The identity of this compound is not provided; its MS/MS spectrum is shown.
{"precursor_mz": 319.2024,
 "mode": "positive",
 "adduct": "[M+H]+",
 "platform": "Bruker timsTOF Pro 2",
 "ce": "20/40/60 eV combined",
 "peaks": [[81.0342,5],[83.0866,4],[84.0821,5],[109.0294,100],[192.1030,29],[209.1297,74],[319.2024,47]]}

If [M+H]+ is correct, the neutral compound is 319.2024 - 1.0073 = 318.1951 Da.
17 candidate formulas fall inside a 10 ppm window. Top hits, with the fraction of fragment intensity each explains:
C11H26N8OS +0.3 ppm, 100%
C18H26N2O3 +2.5 ppm, 100%
C13H27ClN6O +5.1 ppm, 100%
C12H27N6O2P +5.7 ppm, 86%
Candidate C18H26N2O3 preferred (+2.5 ppm, RDBE 7); candidates such as C11H26N8OS achieve the same coverage only with more heteroatom kinds.
MS2 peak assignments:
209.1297 C11H17N2O2+, loss of C7H10O
192.1030 C11H14NO2+, loss of C7H13NO
109.0294 C6H5O2+, loss of C12H22N2O
84.0821 C5H10N+, loss of C13H17NO3; tetrahydropyridinium (piperidine type)
83.0866 C6H11+, loss of C12H16N2O3
81.0342 C5H5O+, loss of C13H22N2O2
Substructure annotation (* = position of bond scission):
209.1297 *NC1CCN(C(=O)c2coc(C)c2)CC1
192.1030 *C1CCN(C(=O)c2coc(C)c2)CC1
109.0294 *C(=O)c1coc(C)c1
84.0821 *C1CCN(*)CC1
This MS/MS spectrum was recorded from Cc1cc(C(=O)N2CCC(NC(=O)CC3CCCC3)CC2)co1, which has the formula C18H26N2O3.
